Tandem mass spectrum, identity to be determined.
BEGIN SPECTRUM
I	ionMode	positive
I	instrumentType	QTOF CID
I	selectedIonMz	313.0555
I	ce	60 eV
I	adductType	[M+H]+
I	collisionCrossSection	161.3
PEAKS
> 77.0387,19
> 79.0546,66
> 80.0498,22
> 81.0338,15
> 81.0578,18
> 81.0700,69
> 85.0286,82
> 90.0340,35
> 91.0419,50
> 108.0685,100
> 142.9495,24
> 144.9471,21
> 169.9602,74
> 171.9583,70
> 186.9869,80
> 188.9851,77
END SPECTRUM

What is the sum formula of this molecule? C13H17BrN2O2
Can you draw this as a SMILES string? Cc1cc(NC(=O)CCC2CCCO2)ncc1Br
